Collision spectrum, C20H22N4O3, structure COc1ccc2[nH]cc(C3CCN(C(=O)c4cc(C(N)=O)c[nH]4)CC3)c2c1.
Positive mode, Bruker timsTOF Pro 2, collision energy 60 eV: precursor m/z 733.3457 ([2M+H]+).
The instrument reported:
- 84.081;0.16 = C5H10N+
- 120.008;0.02 = C6H2NO2+
- 137.034;0.04 = C6H5N2O2+
- 203.082;0.03 = C11H11N2O2+
- 212.107;0.03 = C14H14NO+
- 231.149;1.00 = C14H19N2O+
- 257.129;0.05 = C15H17N2O2+
- 350.150;0.41 = C20H20N3O3+
